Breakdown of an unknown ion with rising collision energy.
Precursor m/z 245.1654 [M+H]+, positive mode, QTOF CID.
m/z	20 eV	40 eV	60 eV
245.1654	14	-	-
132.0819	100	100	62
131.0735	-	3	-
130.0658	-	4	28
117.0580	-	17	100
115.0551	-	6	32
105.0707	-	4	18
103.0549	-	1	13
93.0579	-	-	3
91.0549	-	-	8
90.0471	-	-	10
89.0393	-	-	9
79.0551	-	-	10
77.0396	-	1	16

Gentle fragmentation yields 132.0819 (C9H10N+) as the main ion, while stronger fragmentation makes 117.0580 (C8H7N+) the main ion.
1. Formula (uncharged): C15H20N2O
2. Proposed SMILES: O=C(CN1CCc2ccccc21)NC1CCCC1
3. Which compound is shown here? N-cyclopentyl-2-(2,3-dihydro-1H-indol-1-yl)acetamide
